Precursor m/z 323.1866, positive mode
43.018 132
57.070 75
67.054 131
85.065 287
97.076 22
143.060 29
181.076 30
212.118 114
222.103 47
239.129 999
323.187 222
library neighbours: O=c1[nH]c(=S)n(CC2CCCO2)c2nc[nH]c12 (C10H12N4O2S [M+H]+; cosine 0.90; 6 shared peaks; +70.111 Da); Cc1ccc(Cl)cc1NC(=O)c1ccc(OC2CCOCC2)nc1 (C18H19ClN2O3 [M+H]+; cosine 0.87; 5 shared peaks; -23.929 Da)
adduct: [M+H]+
candidate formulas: C19H22N4O (-0.1 ppm), C11H24ClFN8 (-1.0 ppm), C19H30S2 (+1.3 ppm), C18H26O5 (+4.0 ppm); 13 CHNOPSFCl formulas within 5 ppm
formula: C19H22N4O
smiles: Cc1nc2c(-c3ccccc3)cnn2c(NCC2CCCO2)c1C
instrument: Orbitrap ID-X
collision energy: NCE 45
